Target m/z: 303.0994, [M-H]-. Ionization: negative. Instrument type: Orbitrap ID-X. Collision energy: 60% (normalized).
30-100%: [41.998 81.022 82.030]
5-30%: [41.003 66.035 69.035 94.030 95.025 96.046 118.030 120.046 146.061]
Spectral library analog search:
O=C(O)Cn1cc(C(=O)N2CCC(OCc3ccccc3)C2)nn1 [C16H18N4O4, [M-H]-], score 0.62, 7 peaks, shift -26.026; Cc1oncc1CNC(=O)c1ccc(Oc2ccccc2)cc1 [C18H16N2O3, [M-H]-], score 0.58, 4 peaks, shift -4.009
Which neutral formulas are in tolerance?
C15H16N2O5 (+2.5 ppm), C8H14ClFN10 (-2.9 ppm), C10H17ClF4N4 (-3.7 ppm); 24 CHNOPSFCl formulas within 5 ppm
What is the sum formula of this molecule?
C15H16N2O5
Proposed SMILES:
COc1ccc(C(NC(=O)Cc2cc(C)on2)C(=O)O)cc1
